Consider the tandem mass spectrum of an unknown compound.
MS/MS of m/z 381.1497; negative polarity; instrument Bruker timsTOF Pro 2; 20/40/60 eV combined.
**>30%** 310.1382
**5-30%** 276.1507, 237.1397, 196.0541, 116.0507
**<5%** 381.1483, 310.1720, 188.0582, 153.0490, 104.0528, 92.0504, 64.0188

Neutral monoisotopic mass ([M-H]-): 381.1497 + 1.0073 = 382.1570 Da
A 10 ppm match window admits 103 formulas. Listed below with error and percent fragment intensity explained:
C16H20F2N6O3 +1.3 ppm, 95%
C19H22N6OS -1.6 ppm, 97%
C14H22F4N6S +1.8 ppm, 96%
C14H25F2N4O4P -3.1 ppm, 96%
The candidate C19H22N6OS wins on explained fragment intensity; error -1.6 ppm, RDBE 12.
Diagnostic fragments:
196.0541 C8H10N3OS-, loss of C11H11N3
153.0490 C7H9N2S-, loss of C12H12N4O
64.0188 C4H2N-, loss of C15H19N5OS
Candidate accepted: CC(C)(NC(=O)NC(c1nccs1)C1CC1)c1cn(-c2ccccc2)nn1, C19H22N6OS.
